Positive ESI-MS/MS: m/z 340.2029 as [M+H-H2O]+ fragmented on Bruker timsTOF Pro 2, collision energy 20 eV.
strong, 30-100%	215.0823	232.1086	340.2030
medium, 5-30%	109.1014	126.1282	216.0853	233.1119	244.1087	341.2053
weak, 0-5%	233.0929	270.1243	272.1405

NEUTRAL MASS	357.2052
PRECURSOR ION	C20H26N3O2+
FRAGMENTS	232.1086 C12H14N3O2+; 215.0823 C12H11N2O2+; 126.1282 C8H16N+
FORMULA	C20H27N3O3
RDBE	9
GROUPS	amide, alcohol, methoxy, benzene ring, imidazole
SMILES	C1CC1(CNC(=O)c1nc(-c2cccc(OC)c2)[nH]c1C)C(O)C(C)C
NAME	N-{[1-(1-hydroxy-2-methylpropyl)cyclopropyl]methyl}-2-(3-methoxyphenyl)-5-methyl-1H-imidazole-4-carboxamide
